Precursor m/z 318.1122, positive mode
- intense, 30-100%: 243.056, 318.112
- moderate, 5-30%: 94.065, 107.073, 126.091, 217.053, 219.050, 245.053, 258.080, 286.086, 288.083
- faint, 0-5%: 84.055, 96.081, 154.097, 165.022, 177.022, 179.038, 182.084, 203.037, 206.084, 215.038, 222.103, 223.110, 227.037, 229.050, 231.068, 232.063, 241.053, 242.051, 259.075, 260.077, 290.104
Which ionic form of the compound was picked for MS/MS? [M+H]+. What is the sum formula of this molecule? C15H16ClN5O. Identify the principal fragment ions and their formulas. 286.086 C14H13ClN5+; 217.053 C12H10ClN2+; 215.038 C12H8ClN2+. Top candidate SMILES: c1c(C2CN(c3cccc(Cl)c3C#N)CC2OC)nnn1C. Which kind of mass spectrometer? Bruker timsTOF Pro 2. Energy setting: 20 eV. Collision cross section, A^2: 169.0.
